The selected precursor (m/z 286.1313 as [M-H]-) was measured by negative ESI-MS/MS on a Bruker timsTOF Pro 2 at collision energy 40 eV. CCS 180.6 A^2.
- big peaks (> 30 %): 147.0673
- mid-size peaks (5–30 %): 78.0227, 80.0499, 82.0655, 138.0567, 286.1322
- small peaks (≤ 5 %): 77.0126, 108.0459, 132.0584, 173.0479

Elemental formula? C14H17N5O2. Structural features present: amide, lactam, pyridine. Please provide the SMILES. Cc1nc2ccc(NC(=O)C3CCCCC(=O)N3)cn2n1.
